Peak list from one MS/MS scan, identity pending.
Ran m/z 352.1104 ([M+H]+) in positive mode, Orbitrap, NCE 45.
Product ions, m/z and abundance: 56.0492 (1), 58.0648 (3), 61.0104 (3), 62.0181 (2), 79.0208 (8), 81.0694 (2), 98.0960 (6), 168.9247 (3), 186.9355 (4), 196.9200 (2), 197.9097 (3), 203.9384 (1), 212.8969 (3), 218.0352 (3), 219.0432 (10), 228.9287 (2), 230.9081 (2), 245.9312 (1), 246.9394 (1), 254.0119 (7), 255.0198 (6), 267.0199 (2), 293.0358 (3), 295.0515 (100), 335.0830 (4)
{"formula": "C16H19Cl2N5", "smiles": "CC1CN(c2ncc(-c3cccc(Cl)c3Cl)c(N)n2)CC(C)N1"}
